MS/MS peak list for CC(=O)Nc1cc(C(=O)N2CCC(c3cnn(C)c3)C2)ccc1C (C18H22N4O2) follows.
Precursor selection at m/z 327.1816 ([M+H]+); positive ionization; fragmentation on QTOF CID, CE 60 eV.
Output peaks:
30-100%: 148.0763 [C9H10NO+]	106.0657 [C7H8N+]	79.0551	77.0395 [C6H5+] | 5-30%: 176.0717 [C10H10NO2+]	135.0922 [C8H11N2+]	134.0604 [C8H8NO+]	120.0814 [C8H10N+]	107.0500	103.0549 [C8H7+]	95.0613 [C5H7N2+]	94.0656 [C6H8N+]
CCS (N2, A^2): 172.5
